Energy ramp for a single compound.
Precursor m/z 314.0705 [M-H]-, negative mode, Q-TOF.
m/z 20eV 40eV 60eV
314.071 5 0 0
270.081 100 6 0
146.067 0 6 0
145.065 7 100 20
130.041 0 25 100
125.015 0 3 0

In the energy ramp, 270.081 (C15H13ClN3-) starts as the base peak and 130.041 (C7H4N3-) ends as it.
fragments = 270.081 C15H13ClN3-, 130.041 C7H4N3-
formula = C16H14ClN3O2
name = 1-[(2-chlorophenyl)methyl]-3,6-dimethyl-1H-pyrazolo[3,4-b]pyridine-4-carboxylic acid
smiles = Cc1cc(C(=O)O)c2c(C)nn(Cc3ccccc3Cl)c2n1
